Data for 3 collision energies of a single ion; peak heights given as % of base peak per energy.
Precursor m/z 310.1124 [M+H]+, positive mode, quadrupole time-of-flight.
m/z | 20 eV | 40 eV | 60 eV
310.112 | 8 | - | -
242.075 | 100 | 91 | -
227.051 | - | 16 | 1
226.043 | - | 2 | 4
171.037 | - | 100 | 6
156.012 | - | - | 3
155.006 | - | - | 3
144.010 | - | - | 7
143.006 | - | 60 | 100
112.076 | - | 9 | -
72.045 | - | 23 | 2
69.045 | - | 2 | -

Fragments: 242.075 C12H14ClFNO+; 227.051 C11H11ClFNO+; 171.037 C9H9ClF+; 72.045 C3H6NO+
Formula: C15H17ClFN3O
Smiles: CC(C)(C(=O)NCCn1ccnc1)c1ccc(Cl)cc1F
